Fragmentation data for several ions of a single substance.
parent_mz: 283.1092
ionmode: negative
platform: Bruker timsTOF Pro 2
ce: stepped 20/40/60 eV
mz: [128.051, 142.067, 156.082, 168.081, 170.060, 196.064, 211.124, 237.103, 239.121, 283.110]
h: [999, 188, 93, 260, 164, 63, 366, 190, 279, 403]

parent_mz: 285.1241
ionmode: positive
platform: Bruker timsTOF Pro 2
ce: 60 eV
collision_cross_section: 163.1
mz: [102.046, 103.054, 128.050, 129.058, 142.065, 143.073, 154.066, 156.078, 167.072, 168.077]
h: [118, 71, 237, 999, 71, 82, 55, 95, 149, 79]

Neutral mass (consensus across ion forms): 284.1165 from 283.1092 as [M-H]-; 284.1168 from 285.1241 as [M+H]+
What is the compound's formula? C16H16N2O3. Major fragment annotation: from the [M+H]+ precursor, 129.058 C9H7N+; 128.050 C9H6N+. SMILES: c1(C(=O)N(C2CC2)C(C)C(=O)O)cccc2ccncc12. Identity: 2-[N-cyclopropyl-1-(isoquinolin-8-yl)formamido]propanoic acid.
